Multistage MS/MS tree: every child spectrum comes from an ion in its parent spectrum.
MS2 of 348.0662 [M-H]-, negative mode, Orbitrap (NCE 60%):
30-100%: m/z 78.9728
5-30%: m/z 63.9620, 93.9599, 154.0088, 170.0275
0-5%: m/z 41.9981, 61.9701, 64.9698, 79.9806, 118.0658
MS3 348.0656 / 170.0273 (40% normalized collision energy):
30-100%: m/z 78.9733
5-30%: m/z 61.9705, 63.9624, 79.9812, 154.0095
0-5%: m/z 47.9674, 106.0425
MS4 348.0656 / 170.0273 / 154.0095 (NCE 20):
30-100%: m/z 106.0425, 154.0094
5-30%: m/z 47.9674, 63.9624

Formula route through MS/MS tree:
C15H14N3O5S-, minus C8H6N2O3 gives C7H8NO2S-, minus H2N gives C7H6O2S-
1. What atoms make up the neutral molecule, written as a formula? C15H15N3O5S
2. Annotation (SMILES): NS(=O)(=O)c1ccc(CCNC(=O)c2ccnc(C(=O)O)c2)cc1
